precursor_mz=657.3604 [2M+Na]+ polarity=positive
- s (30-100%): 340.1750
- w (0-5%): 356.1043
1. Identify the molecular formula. C16H23N5O2
2. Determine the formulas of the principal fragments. 340.1750 C16H23N5NaO2+
3. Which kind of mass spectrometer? Bruker timsTOF Pro 2
4. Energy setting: 40 eV
5. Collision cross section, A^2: 252.2
